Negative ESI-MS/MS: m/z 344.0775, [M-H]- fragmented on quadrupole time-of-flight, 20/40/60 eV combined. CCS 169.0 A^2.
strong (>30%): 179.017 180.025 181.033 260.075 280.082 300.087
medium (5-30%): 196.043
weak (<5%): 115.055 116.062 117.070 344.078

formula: C15H17F2NO4S
smiles: O=C(O)C1CN(S(=O)(=O)c2ccc3c(c2)CCC3)CCC1(F)F
